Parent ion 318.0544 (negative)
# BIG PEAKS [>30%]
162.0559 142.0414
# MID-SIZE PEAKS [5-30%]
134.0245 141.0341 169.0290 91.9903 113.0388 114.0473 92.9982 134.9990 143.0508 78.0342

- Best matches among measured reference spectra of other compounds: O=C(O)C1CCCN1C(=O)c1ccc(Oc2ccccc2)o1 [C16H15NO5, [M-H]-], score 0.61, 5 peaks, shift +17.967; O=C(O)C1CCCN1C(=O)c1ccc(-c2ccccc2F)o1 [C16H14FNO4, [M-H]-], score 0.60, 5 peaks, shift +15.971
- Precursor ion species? [M-H]-
- Possible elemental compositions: C16H14ClNO4 (+1.7 ppm), C15H14NO5P (+2.2 ppm), C20H8F3N (+2.5 ppm), C12H12F3N3O2S (+4.5 ppm); 73 CHNOPSFCl formulas within 10 ppm
- Neutral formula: C16H14ClNO4
- What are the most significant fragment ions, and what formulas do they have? 169.0290 C11H5O2-, 162.0559 C9H8NO2-, 143.0508 C10H7O-, 141.0341 C10H5O-, 134.0245 C7H4NO2-, 114.0473 C9H6-, 113.0388 C9H5-, 92.9982 C5HO2-
- Unsaturation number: 10
- Best-matching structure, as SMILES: O=C(O)C1CCCN1C(=O)c1ccc(-c2ccccc2Cl)o1
- Which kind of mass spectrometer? Bruker timsTOF Pro 2
- CE: 60 eV
- CCS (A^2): 172.8
